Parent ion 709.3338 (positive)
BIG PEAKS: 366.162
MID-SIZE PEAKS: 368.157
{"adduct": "[2M+Na]+", "formula": "C19H25N3OS", "fragments": "366.162 C19H25N3NaOS+", "instrument": "Bruker timsTOF Pro 2", "collision_energy": "40 eV", "ccs": "262.1"}
